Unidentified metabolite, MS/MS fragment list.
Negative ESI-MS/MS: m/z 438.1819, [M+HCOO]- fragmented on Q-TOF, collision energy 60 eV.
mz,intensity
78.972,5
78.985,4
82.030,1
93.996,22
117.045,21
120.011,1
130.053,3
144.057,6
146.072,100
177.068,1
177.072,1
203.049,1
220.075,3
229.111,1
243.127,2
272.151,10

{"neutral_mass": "393.1835", "fragments": "272.151 C14H18N5O-, 220.075 C7H14N3O3S-, 146.072 C8H8N3-, 144.057 C8H6N3-, 117.045 C7H5N2-, 93.996 CH4NO2S-, 78.985 CH3O2S-, 78.972 HNO2S-", "formula": "C18H27N5O3S", "smiles": "CC(C)n1c(CNC(=O)CN2CCN(S(C)(=O)=O)CC2)nc2ccccc21", "name": "2-(4-methanesulfonylpiperazin-1-yl)-N-{[1-(propan-2-yl)-1H-1,3-benzodiazol-2-yl]methyl}acetamide"}
